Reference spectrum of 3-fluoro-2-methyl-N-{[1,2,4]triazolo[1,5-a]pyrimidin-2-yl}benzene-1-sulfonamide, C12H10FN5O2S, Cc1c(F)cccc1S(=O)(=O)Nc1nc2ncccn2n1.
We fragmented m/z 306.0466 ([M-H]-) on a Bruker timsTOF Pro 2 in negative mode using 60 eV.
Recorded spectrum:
peak_mz Relative
89.0399 89
92.0257 14
105.0336 8
109.0464 100
119.0367 6
125.0394 6
125.0440 2
127.0018 9
134.0473 8
149.0520 3
154.9971 5
213.0136 3
Ion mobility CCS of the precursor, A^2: 164.9
